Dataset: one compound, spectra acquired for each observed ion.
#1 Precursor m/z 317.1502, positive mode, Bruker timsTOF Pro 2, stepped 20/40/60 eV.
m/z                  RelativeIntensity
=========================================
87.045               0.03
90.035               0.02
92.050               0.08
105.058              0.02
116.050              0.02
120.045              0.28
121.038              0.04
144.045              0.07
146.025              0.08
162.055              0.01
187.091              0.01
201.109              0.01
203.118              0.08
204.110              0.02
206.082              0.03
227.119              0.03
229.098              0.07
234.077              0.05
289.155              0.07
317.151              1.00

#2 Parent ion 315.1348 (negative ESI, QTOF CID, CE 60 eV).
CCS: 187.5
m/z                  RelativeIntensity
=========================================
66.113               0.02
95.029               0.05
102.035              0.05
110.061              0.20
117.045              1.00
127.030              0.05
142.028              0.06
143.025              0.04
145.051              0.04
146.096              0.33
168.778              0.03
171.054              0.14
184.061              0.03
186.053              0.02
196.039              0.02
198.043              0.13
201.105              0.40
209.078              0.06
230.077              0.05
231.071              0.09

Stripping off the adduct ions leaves 316.1429 from 317.1502 as [M+H]+, 316.1421 from 315.1348 as [M-H]-.
Question: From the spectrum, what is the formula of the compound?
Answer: C17H20N2O4
Question: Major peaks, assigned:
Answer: from the [M-H]- precursor, 201.105 C12H13N2O-, 198.043 C11H6N2O2-, 146.096 C10H12N-, 142.028 C9H4NO-, 110.061 C6H8NO-
Question: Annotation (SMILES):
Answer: CC(C)c1cnc(-c2ccc(NC(=O)C3COCCO3)cc2)o1
